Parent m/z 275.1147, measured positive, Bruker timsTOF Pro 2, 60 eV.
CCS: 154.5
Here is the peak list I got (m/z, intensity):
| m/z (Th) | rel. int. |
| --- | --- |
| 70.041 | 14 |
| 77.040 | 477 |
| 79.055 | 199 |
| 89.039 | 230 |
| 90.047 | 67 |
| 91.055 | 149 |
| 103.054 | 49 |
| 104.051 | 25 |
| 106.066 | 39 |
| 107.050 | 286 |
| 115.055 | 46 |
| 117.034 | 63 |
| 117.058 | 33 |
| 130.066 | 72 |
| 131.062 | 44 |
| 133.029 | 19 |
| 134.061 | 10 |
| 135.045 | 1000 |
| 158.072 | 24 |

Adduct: [M+H]+
Formula: C13H14N4O3
Smiles: O=C(CCn1cncn1)NCc1cccc(C(=O)O)c1
